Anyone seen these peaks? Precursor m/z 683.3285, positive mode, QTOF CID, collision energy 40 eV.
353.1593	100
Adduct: [2M+Na]+
Formula: C17H22N4O3
